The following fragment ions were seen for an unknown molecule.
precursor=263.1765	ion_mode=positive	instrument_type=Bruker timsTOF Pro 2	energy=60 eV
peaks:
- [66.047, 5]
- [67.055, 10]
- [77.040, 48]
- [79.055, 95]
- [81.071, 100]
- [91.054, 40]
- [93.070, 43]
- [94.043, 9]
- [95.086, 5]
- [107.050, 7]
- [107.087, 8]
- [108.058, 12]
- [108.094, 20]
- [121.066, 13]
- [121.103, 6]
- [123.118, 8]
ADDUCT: [M+H]+
FORMULA: C15H22N2O2
GROUPS: amide
SMILES: CC(C)=CC1C(C(=O)NCc2cc(C)on2)C1(C)C
